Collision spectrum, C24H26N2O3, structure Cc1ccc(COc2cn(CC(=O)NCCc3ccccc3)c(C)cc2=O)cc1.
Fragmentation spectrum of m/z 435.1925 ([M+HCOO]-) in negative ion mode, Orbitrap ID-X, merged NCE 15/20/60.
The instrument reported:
Product m/z,Abund
44.998,8
108.045,10
122.024,28
123.032,12
136.040,5
137.047,49
227.094,5
242.118,8
282.100,2
285.124,3
389.187,100
